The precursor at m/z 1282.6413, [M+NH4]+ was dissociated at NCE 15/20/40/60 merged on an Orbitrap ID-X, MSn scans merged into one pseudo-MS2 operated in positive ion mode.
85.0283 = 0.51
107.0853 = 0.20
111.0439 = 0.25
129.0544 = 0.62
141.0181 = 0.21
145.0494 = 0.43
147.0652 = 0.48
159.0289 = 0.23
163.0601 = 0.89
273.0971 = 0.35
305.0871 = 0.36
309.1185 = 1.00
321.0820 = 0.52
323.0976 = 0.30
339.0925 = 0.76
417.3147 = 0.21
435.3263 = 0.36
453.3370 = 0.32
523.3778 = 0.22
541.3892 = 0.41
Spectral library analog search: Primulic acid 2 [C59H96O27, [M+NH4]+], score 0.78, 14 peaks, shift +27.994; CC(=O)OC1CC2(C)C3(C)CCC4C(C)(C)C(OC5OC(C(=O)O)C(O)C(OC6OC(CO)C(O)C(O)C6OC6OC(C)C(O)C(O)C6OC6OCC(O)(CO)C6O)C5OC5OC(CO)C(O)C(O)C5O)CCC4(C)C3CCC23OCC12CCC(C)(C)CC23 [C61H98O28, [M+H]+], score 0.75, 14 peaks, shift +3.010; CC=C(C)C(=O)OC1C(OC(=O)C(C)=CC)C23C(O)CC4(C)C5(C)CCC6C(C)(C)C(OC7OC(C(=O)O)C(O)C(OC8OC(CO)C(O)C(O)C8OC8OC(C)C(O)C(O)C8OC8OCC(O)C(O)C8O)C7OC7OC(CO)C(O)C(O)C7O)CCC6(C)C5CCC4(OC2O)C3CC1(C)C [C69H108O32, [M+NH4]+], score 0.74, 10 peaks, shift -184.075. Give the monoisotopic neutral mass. 1264.6088. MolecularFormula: C60H96O28. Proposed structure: CC(=O)OC1C(OC(=O)C(C)C)C2(CO)C(CC1(C)C)C1=CCC3C4(C)CCC(OC5OC(C)C(OC6OC(C(=O)O)C(O)C(OC7OC(CO)C(O)C(O)C7OC7OC(CO)C(O)C(O)C7O)C6O)C(O)C5O)C(C)(C)C4CCC3(C)C1(C)C(O)C2O.
